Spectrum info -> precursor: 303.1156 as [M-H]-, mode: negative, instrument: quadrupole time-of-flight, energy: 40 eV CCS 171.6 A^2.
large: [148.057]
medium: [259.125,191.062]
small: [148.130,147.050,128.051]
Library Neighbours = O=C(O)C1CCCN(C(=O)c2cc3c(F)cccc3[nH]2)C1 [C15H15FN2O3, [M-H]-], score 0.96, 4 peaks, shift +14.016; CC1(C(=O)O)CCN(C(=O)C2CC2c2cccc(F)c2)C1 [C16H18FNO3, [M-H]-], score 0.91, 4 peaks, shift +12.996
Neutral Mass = 304.1223
Formula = C16H17FN2O3
Fragments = 259.125 C15H16FN2O-; 191.062 C10H8FN2O-; 148.057 C9H7FN-; 147.050 C9H6FN-
Smiles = Cc1ccc(F)c2[nH]c(C(=O)N3CCC(C)(C(=O)O)C3)cc12
Name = 1-(7-fluoro-4-methyl-1H-indole-2-carbonyl)-3-methylpyrrolidine-3-carboxylic acid
